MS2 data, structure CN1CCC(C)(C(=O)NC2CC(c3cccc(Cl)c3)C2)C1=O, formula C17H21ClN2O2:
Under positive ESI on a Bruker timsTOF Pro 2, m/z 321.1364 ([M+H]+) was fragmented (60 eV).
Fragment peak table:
peak_list = [(84.0812, 9), (89.0392, 9), (99.0001, 5), (102.0463, 4), (112.0764, 10), (115.0547, 66), (125.0157, 86), (127.0547, 20), (128.0623, 52), (129.0702, 100), (130.0778, 70), (137.0163, 3)]
